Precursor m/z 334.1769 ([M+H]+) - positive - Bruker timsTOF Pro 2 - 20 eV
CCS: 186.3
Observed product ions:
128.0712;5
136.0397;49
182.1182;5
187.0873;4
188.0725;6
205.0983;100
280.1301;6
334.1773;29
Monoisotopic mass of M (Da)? 333.1689. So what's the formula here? C17H23N3O4. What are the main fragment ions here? 280.1301 C13H18N3O4+, 205.0983 C11H13N2O2+, 188.0725 C11H10NO2+, 182.1182 C10H16NO2+, 136.0397 C7H6NO2+. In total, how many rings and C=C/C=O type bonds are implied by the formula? 8. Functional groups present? carboxylic acid, amide, tertiary amine, pyridine. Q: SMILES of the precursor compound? N(C(=O)c1ccc(C)[nH]c1=O)C1CC(N(CC(=O)O)CC2CC2)C1.
